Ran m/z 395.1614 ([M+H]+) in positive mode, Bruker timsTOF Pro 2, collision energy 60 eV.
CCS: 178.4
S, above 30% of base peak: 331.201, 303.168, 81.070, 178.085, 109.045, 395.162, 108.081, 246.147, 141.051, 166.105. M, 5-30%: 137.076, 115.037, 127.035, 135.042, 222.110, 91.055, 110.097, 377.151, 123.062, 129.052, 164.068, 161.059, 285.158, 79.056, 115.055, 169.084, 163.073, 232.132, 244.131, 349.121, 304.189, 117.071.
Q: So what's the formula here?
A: C17H25F3N2O3S
Q: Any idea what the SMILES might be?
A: C1COCCC12CN(S(=O)(=O)CC1(C#N)CCCC1)CCC2C(F)(F)F
